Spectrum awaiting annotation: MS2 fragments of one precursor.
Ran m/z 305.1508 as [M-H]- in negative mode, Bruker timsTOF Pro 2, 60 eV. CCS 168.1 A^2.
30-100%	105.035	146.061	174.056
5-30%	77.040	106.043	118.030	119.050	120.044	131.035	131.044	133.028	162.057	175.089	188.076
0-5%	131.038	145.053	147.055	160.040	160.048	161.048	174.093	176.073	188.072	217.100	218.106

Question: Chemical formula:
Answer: C16H22N2O4
Question: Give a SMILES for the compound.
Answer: COc1ccc(CC(=O)N2CCN(CCC(=O)O)CC2)cc1
Question: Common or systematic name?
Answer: 3-{4-[2-(4-methoxyphenyl)acetyl]piperazin-1-yl}propanoic acid
